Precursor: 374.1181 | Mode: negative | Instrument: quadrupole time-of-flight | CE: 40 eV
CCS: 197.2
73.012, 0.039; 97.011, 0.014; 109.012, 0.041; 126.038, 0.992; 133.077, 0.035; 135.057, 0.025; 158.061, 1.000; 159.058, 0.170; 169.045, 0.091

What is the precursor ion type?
[M+HCOO]-
Candidate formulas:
C17H19N3O2S (+0.3 ppm), C14H18ClF2N5 (-6.0 ppm), C17H16FN3O3 (+7.1 ppm); 54 CHNOPSFCl formulas within 10 ppm
Suggest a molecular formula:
C17H19N3O2S
Annotated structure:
O=C1CC(NC(=O)NCc2ccc(C)s2)CN1c1ccccc1
